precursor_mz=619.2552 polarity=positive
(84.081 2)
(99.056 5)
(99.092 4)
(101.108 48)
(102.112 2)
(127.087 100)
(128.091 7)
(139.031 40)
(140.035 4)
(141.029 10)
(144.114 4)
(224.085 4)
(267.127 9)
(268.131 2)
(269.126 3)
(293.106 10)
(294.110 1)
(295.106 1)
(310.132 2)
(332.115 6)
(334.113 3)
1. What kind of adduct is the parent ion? [2M+H]+
2. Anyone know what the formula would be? C15H20ClN3O2
3. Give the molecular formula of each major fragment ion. 293.106 C15H18ClN2O2+, 267.127 C14H20ClN2O+, 224.085 C12H15ClNO+, 144.114 C6H14N3O+, 139.031 C8H8Cl+, 127.087 C6H11N2O+, 101.108 C5H13N2+, 99.056 C4H7N2O+
4. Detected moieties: amide, urea, benzene ring, aryl chloride
5. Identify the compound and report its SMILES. Cc1cccc(CC(=O)N2CCCN(C(N)=O)CC2)c1Cl
6. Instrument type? Bruker timsTOF Pro 2
7. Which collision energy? 60 eV
8. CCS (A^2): 230.8
